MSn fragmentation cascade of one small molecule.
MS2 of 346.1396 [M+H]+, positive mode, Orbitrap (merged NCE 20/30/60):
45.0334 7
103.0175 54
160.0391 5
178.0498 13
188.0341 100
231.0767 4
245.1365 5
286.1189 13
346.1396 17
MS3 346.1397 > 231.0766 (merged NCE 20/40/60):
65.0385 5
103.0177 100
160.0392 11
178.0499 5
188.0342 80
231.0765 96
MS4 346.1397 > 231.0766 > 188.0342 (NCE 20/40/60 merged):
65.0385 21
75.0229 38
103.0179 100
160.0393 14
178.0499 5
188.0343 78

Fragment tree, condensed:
C17H20N3O5+ -(C5H9NO2)-> C12H11N2O3+ -(C2H5N)-> C10H6NO3+
{"formula": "C17H19N3O5", "smiles": "COCC(=O)N1CCN(C(=O)c2ccc3c(c2)C(=O)N(C)C3=O)CC1"}
